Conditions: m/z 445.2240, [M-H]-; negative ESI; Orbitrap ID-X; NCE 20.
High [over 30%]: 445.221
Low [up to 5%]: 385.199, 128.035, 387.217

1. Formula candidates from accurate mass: C25H34O7 (+1.8 ppm), C12H35N10O4PS (+2.6 ppm), C17H37F2N4O3PS (+4.6 ppm), C23H37ClF2N2S (-4.8 ppm); 66 CHNOPSFCl formulas within 5 ppm
2. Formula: C25H34O7
3. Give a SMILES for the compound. CC(=O)OC1C(O)CC2(C)C(CCC(C)C23Cc2c(O)cc(CO)c(C=O)c2O3)C1(C)C
